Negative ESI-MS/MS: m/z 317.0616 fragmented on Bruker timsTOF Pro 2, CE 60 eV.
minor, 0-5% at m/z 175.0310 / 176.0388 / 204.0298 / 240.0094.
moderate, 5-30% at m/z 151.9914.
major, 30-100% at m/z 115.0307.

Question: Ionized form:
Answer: [M-H]-
Question: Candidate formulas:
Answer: C11H13F2N4O3P (-1.4 ppm), C15H12ClFN4O (+1.6 ppm), C14H16ClFO5 (+5.8 ppm), C9H17Cl2FN4O3 (+8.5 ppm); 79 CHNOPSFCl formulas within 10 ppm
Question: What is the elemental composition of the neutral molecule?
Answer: C15H12ClFN4O
Question: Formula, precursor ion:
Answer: C15H11ClFN4O-
Question: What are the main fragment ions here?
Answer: 151.9914 C7H3ClNO-; 115.0307 C7H3N2-
Question: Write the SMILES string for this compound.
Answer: CCn1nnc2cc(C(=O)Nc3cccc(Cl)c3F)ccc21
